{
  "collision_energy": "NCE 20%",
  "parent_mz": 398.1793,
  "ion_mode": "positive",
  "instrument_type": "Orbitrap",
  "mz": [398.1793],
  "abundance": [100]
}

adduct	[M+H]+
neutral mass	397.1726
formula	C18H22F3N5O2
precursor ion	C18H23F3N5O2+
